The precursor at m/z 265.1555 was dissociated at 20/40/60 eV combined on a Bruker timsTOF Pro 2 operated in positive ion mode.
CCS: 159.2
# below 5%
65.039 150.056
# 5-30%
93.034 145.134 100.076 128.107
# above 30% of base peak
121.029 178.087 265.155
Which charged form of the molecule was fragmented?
[M+H]+
Molecular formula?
C14H20N2O3
Give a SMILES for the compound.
O=C(NCCCN1CCOCC1)c1ccccc1O
